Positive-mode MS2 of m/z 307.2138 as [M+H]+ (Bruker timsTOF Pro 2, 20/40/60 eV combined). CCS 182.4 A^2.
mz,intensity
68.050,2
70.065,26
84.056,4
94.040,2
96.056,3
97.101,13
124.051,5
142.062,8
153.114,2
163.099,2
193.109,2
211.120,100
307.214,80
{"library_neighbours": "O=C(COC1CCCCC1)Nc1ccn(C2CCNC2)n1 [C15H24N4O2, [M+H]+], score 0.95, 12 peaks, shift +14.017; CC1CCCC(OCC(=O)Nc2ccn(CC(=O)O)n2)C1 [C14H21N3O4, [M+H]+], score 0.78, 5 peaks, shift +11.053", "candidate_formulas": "C16H26N4O2 (+3.1 ppm), C11H27ClN8 (+5.9 ppm), C9H23FN10O (+8.1 ppm); 11 CHNOPSFCl formulas within 10 ppm", "formula": "C16H26N4O2", "groups": "amide, secondary amine, pyrrolidine, pyrazole", "smiles": "CC1CCCCC1OCC(=O)Nc1ccn(C2CCNC2)n1"}
